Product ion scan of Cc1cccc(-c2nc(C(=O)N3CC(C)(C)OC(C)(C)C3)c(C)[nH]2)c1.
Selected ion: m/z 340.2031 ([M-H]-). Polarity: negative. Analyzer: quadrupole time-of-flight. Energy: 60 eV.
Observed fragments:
INTENSE, >30%: 171.0930 [C11H11N2-]. MODERATE, 5-30%: 170.0853 [C11H10N2-]; 196.0883 [C12H10N3-]. FAINT, <5%: 199.0881 [C12H11N2O-].
CCS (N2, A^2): 190.9
